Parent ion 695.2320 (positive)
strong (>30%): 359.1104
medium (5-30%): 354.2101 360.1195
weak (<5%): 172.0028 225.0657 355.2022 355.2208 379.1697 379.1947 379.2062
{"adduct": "[2M+Na]+", "formula": "C18H16N4O3", "groups": "ester; amide; methoxy; benzene ring; pyridine; pyrazole", "smiles": "COC(=O)c1cc(C(=O)Nc2cccc(C)n2)n(-c2ccccc2)n1", "instrument": "Bruker timsTOF Pro 2", "collision_energy": "60 eV", "ccs": "268.6"}
